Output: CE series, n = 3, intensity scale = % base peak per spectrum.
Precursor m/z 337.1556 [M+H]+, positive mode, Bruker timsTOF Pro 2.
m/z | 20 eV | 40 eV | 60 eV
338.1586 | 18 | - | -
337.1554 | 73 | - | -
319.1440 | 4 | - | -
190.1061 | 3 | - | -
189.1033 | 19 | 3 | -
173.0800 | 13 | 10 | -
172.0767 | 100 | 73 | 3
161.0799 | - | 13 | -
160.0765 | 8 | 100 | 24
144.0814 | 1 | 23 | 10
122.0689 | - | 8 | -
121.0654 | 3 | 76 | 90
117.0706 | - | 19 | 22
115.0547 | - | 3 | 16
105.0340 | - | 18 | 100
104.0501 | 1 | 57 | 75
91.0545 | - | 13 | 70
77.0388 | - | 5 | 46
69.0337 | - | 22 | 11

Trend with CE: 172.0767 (C11H10NO+) dominant early, 105.0340 (C7H5O+) dominant late.
fragments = 189.1033 C11H13N2O+; 172.0767 C11H10NO+; 160.0765 C10H10NO+; 144.0814 C10H10N+; 121.0654 C8H9O+; 105.0340 C7H5O+; 104.0501 C7H6N+; 91.0545 C7H7+
formula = C20H20N2O3
smiles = c1(-c2ccccc2)nc(CCNC(=O)Cc2cccc(OC)c2)co1
